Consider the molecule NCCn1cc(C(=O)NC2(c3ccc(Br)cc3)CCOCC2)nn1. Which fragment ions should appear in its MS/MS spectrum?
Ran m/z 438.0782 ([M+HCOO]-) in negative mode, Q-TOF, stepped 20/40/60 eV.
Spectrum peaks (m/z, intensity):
peakList <- data.frame(mz = c(78.9188, 95.0250, 109.0411, 278.0178, 364.0666, 392.0723, 438.0773),
  intensity = c(0.081, 0.042, 0.065, 0.042, 0.630, 1.000, 0.051),
  label = c("Br-", "C4H3N2O-", "C5H5N2O-", NA, NA, "C16H19BrN5O2-", NA))
Collision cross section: 195.6
